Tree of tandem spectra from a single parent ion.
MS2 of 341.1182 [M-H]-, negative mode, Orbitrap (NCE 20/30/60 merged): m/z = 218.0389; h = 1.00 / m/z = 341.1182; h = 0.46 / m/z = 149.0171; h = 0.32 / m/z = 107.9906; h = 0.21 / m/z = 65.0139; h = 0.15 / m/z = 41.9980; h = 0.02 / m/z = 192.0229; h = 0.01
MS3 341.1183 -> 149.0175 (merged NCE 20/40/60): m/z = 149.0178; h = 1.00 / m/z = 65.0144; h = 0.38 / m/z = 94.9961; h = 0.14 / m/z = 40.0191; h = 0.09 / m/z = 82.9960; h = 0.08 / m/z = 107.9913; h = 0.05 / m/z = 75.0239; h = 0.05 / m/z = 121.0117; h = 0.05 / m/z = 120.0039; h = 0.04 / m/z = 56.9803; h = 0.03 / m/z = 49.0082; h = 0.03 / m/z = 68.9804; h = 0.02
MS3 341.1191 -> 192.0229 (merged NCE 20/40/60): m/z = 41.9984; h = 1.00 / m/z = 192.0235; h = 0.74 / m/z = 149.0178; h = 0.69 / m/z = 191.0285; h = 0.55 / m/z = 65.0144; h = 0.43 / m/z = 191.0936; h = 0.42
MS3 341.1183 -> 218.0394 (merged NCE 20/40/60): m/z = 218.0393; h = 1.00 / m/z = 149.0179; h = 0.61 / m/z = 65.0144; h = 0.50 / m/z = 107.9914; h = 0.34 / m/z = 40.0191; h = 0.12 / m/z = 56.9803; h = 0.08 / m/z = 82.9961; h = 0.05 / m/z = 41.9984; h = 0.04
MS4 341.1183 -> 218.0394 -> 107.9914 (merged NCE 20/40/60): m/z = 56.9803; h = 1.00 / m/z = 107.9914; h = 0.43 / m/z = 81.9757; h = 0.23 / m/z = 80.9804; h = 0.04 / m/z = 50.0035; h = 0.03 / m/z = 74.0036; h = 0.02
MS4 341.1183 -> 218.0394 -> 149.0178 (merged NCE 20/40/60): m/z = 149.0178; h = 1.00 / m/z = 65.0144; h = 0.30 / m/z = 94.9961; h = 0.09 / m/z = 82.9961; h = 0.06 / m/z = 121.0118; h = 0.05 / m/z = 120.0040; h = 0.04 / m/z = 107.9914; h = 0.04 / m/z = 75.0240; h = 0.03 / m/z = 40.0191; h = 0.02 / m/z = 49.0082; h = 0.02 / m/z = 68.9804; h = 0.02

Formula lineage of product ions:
C16H17N6OS- -(C9H12N4O)-> C7H5N2S-
C16H17N6OS- -(C8H11N3)-> C8H6N3OS-
C16H17N6OS- -(C6H9N3)-> C10H8N3OS- -(C3H3NO)-> C7H5N2S-
- Formula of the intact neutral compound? C16H18N6OS
- Which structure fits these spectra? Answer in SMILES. CC(C)c1nnc2n1CCN(C(=O)c1cc(-c3cccs3)[nH]n1)C2
- Chemical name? 5-[3-(PROPAN-2-YL)-5H,6H,7H,8H-[1,2,4]TRIAZOLO[4,3-A]PYRAZINE-7-CARBONYL]-3-(THIOPHEN-2-YL)-1H-PYRAZOLE
